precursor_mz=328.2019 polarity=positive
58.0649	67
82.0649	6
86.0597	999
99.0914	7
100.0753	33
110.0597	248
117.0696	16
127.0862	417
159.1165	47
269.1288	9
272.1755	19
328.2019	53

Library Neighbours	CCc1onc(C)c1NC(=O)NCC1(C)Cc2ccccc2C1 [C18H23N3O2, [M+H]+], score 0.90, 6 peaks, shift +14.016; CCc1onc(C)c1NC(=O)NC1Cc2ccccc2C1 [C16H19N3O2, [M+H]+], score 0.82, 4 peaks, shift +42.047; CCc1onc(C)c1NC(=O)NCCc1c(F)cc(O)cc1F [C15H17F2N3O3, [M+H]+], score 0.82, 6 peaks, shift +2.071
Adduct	[M+H]+
Neutral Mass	327.1947
Formula	C19H25N3O2
Fragments	159.1165 C12H15+, 127.0862 C6H11N2O+, 110.0597 C6H8NO+, 100.0753 C5H10NO+, 86.0597 C4H8NO+, 58.0649 C3H8N+
Smiles	CCc1onc(C)c1NC(=O)NCC1CCc2ccccc2CC1
Instrument	Orbitrap ID-X
Collision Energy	NCE 20%
